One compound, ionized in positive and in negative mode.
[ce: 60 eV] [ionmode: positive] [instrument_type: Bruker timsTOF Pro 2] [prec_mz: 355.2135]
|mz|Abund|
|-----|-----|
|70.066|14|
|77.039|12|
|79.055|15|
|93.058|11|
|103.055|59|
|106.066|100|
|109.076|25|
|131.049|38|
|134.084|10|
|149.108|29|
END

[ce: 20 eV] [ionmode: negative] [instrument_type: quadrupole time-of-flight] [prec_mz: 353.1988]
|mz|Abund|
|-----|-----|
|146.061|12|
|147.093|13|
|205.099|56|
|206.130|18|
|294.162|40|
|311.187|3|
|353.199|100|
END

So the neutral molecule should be 354.2062 from 355.2135 as [M+H]+; 354.2061 from 353.1988 as [M-H]-.
Q: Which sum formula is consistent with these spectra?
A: C20H26N4O2
Q: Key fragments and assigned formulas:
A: from the [M+H]+ precursor, 149.108 C9H13N2+, 131.049 C9H7O+, 109.076 C6H9N2+, 106.066 C7H8N+, 103.055 C8H7+
Q: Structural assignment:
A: CC(=O)NC(CC(=O)N1CCCC1c1c(C)n[nH]c1C)c1ccccc1
